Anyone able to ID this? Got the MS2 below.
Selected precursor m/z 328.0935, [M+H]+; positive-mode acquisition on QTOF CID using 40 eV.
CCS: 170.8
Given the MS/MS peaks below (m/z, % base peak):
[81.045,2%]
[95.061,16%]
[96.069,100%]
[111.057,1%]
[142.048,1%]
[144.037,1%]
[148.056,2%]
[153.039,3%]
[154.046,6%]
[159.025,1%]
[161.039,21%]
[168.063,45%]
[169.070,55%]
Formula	C14H15F2N3O2S
Smiles	Cc1n[nH]c(C)c1S(=O)(=O)N1CCCc2cc(F)c(F)cc21
